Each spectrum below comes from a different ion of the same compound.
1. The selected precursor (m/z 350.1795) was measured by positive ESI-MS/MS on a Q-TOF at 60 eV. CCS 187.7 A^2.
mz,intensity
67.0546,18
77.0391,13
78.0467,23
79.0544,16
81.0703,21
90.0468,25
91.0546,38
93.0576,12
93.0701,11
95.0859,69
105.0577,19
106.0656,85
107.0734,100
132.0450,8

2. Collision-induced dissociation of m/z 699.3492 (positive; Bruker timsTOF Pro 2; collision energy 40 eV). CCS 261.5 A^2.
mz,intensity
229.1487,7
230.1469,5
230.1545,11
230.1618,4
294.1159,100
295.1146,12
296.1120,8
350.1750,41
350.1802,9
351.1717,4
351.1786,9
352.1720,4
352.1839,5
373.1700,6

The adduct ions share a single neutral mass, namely 349.1722 from 350.1795 as [M+H]+; 349.1710 from 699.3492 as [2M+H]+.
{"formula": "C19H27NO3S", "fragments": "from the [M+H]+ precursor, 107.0734 C7H9N+, 106.0656 C7H8N+, 95.0859 C7H11+, 91.0546 C7H7+, 90.0468 C7H6+", "smiles": "CC(C)(C)S(=O)(=O)Cc1cccc(NC(=O)CC2=CCCCC2)c1"}
